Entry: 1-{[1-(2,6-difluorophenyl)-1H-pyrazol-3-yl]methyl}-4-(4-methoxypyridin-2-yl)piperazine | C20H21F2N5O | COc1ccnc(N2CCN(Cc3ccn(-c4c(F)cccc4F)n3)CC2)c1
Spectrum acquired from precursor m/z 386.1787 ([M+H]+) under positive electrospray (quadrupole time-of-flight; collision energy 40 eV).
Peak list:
108.045/3 151.087/100 177.103/15
193.058/42 343.137/2
